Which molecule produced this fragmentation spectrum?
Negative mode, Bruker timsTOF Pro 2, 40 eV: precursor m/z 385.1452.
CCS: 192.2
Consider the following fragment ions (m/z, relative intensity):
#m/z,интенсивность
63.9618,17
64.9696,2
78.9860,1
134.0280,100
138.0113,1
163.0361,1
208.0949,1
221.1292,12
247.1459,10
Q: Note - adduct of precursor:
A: [M+HCOO]-
Q: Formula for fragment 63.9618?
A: O2S-
Q: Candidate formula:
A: C16H24N2O4S
Q: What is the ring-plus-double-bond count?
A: 6
Q: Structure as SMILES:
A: COc1ccc(CC(C)CNC(=O)N2CCS(=O)(=O)CC2)cc1
